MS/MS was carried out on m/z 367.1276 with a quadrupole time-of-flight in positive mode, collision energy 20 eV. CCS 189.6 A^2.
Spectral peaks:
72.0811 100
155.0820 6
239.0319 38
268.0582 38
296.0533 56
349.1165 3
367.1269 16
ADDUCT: [M+H]+
NEUTRAL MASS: 366.1191
PRECURSOR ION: C18H18F3N2O3+
FRAGMENTS: 296.0533 C14H9F3NO3+; 268.0582 C13H9F3NO2+; 239.0319 C12H6F3O2+; 155.0820 C7H11N2O2+; 72.0811 C4H10N+
NEUTRAL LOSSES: C4H9N (pyrrolidine) to 296.0533
FORMULA: C18H17F3N2O3
RDBE: 10
GROUPS: amide; benzene ring; pyrrolidine; furan; trifluoromethyl
SMILES: O=C(NCC(=O)N1CCCC1)c1ccc(-c2cccc(C(F)(F)F)c2)o1
